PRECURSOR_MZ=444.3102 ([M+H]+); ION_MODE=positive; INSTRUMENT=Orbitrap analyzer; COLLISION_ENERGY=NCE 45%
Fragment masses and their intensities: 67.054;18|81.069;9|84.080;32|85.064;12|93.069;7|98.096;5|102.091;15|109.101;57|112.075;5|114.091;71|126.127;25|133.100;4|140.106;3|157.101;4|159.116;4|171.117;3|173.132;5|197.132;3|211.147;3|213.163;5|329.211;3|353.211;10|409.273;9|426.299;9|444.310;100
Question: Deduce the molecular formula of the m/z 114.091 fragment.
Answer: C6H12NO+
Question: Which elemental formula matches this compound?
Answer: C27H41NO4
Question: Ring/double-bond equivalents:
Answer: 8
Question: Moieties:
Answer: ketone, alcohol, secondary amine, piperidine
Question: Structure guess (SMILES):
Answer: OC1C2=C(C)C3(CCC2C2CC(=O)C4CC(O)CCC4(C)C12)OC1CC(C)CNC1C3C
Question: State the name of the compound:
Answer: Yibeissine
Question: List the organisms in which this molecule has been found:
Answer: Fritillaria pallidiflora
